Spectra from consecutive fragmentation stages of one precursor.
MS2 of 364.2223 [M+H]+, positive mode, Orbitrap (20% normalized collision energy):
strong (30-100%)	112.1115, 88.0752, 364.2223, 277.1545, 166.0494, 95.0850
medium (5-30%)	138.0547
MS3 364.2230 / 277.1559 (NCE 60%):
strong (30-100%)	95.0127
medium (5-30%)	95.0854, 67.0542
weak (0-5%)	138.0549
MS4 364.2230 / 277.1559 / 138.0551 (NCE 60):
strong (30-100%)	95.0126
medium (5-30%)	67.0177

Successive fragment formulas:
C19H30N3O4+, minus C4H9NO gives C15H21N2O3+, minus C8H13NO gives C7H8NO2+
{"formula": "C19H29N3O4", "smiles": "CC(NC(=O)c1ccoc1)C(=O)NCC1(N2CCOCC2)CCCCC1"}
